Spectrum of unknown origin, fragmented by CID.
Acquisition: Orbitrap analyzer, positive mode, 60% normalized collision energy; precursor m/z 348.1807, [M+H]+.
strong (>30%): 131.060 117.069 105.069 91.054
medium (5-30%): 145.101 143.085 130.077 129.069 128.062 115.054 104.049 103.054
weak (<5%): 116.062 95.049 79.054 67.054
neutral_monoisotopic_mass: 347.1746
Precursor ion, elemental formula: C20H22N5O+
Annotate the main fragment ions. 117.069 C9H9+, 105.069 C8H9+, 91.054 C7H7+
Which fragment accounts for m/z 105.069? C8H9+
Product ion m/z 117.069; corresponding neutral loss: C11H13N5O
Diagnostic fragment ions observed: 91.054 = benzyl/tropylium
Give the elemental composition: C20H21N5O
RDBE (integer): 13
Moieties: amide; benzene ring
Write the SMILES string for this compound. CCC1c2ccccc2CCN1C(=O)Cc1ccc(-n2cnnn2)cc1
